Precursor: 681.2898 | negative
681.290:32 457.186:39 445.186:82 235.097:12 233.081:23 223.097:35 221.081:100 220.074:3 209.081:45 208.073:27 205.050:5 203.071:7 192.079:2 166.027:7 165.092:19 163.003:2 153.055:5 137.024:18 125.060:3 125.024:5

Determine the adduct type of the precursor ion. [M-H]-. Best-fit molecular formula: C37H46O12. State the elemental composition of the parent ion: C37H45O12-. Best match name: Agrimol B. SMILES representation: CCCC(=O)c1c(O)c(Cc2c(O)c(Cc3c(O)c(C)c(OC)c(C(=O)CCC)c3O)c(O)c(C(=O)C(C)CC)c2O)c(O)c(C)c1OC. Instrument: Orbitrap ID-X. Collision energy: merged NCE 20/30/60.
